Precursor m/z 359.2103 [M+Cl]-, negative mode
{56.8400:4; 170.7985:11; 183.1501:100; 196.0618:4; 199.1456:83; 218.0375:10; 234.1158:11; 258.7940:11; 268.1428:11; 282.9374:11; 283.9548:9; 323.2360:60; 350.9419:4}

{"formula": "C18H32N2O3", "fragments": "323.2360 C18H31N2O3-; 199.1456 C10H19N2O2-; 183.1501 C10H19N2O-", "neutral_losses": "ClH (hydrogen chloride) to 323.2360", "rdbe": "4", "smiles": "CC1CCC(O)(C(=O)NCCNC(=O)CC2CCCCC2)CC1", "instrument": "Bruker timsTOF Pro 2", "collision_energy": "40 eV", "ccs": "269.0"}
